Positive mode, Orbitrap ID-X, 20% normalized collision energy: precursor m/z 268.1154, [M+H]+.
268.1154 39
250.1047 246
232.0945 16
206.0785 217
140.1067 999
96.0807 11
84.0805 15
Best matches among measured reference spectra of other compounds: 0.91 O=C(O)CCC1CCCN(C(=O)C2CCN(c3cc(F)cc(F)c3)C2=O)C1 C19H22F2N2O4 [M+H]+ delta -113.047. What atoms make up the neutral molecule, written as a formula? C11H16F3NO3. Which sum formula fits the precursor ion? C11H17F3NO3+. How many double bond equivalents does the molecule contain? 3. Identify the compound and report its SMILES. O=C(O)CCC1CCCN(C(=O)CC(F)(F)F)C1.
